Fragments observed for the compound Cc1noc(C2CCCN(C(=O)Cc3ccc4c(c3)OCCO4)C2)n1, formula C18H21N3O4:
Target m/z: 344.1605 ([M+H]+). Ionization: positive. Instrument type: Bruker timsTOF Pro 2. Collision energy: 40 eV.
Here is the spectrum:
168.114:358 149.060:999 139.087:313 123.044:27 121.065:37 112.076:32 84.081:81 82.065:31
CCS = 174.1
